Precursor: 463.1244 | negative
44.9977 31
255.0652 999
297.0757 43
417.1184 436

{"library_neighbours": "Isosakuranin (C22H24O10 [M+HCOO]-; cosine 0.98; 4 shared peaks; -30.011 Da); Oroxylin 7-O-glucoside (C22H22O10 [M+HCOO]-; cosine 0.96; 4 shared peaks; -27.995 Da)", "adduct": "[M+HCOO]-", "candidate_formulas": "C15H26ClF6O2P (-0.3 ppm), C21H22O9 (-0.4 ppm), C22H18N4O5 (-3.6 ppm), C16H32Cl2N2O2S2 (-4.9 ppm); 112 CHNOPSFCl formulas within 5 ppm", "formula": "C21H22O9", "precursor_ion": "C22H23O11-", "neutral_losses": "CH2O2 (formic acid from the adduct) to 417.1184", "smiles": "O=C1CC(c2ccccc2)Oc2cc(OC3OC(CO)C(O)C(O)C3O)cc(O)c21", "name": "Pinocembrin-7-O-D-glucoside", "reported_from": "Viscum articulatum, Viscum coloratum", "instrument": "Orbitrap ID-X", "collision_energy": "15% (normalized)"}
